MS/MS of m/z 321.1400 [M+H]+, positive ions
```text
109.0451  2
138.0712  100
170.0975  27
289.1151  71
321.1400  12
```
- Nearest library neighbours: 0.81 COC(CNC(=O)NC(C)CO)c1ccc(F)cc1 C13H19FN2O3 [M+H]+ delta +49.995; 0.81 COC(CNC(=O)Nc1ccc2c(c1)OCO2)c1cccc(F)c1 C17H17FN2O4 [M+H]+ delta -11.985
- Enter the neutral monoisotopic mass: 320.1336
- Suggest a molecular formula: C17H18F2N2O2
- Which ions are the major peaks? 289.1151 C16H15F2N2O+; 170.0975 C9H13FNO+; 138.0712 C8H9FN+
- Structure, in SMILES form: COC(CNC(=O)NCc1ccc(F)cc1)c1cccc(F)c1
- Which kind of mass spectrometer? Orbitrap ID-X
- Energy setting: NCE 15%
